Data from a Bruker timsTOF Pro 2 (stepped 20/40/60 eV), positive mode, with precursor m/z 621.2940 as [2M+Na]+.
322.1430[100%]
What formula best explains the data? C18H21NO3
State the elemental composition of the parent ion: C36H42N2NaO6+
